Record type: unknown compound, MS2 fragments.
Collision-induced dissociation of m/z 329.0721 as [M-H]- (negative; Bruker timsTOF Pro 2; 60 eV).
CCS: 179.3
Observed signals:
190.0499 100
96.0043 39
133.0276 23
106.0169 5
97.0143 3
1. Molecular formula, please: C15H14N4O3S
2. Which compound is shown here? N-{1,3-dimethyl-2,4-dioxo-1H,2H,3H,4H-pyrido[2,3-d]pyrimidin-6-yl}-2-(thiophen-2-yl)acetamide
3. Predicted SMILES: Cn1c(=O)c2cc(NC(=O)Cc3cccs3)cnc2n(C)c1=O
